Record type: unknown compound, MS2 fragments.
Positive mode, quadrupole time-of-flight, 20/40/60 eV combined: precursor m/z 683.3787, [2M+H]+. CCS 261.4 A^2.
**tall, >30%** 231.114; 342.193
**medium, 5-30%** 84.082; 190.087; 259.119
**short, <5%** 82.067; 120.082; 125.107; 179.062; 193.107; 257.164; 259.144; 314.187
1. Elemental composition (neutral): C18H23N5O2
2. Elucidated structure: Cc1ccc2c(c1)OCCN2C(=O)c1nnn(C2CCNCC2)c1C
